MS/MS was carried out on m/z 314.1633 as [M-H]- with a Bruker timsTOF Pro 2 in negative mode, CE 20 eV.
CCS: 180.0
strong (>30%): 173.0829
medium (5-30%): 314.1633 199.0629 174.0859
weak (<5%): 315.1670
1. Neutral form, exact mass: 315.1695
2. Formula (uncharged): C16H21N5O2
3. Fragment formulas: 199.0629 C10H7N4O-; 173.0829 C9H9N4-
4. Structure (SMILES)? N(C(=O)NCc1nc(-c2ccccc2)n[nH]1)C1CCC(O)CC1
